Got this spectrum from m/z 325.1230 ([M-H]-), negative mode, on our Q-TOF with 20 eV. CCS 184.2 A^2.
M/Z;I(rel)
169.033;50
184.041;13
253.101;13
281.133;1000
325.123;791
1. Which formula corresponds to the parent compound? C15H22N2O4S
2. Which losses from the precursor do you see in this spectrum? CO2 (carbon dioxide) to 281.133
3. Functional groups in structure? carboxylic acid, tertiary amine, sulfonamide, benzene ring, piperazine
4. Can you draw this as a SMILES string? Cc1ccc(C)c(S(=O)(=O)N2CCN(C(C)C(=O)O)CC2)c1
